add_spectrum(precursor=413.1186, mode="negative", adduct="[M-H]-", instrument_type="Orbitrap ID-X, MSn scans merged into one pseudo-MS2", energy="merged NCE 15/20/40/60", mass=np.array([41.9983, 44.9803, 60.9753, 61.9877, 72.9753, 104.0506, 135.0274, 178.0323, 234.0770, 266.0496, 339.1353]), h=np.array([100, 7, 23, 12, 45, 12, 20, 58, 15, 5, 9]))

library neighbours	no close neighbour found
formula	C22H18N6OS
fragments	266.0496 C13H8N5S-; 104.0506 C7H6N-; 72.9753 C2HOS-; 44.9803 CHS-; 41.9983 CNO-
smiles	O=C(CSc1nnc2c3cc(-c4ccccc4)nn3ccn12)NCc1ccccc1
name	N-BENZYL-2-[(9-PHENYLPYRAZOLO[1,5-A][1,2,4]TRIAZOLO[3,4-C]PYRAZIN-3-YL)SULFANYL]ACETAMIDE
